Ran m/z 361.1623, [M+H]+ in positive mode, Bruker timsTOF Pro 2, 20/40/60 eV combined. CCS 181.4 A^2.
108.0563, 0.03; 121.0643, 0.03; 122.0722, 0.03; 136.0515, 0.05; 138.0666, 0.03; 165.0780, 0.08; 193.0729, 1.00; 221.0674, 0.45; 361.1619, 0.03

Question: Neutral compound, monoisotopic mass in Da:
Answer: 360.1546
Question: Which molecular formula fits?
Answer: C16H20N6O4
Question: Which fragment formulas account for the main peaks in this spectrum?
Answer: 221.0674 C9H9N4O3+, 193.0729 C8H9N4O2+, 165.0780 C7H9N4O+
Question: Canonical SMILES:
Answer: Cn1cnc2c1c(=O)n(CC(=O)NC1CCN(C3CC3)C1=O)c(=O)n2C
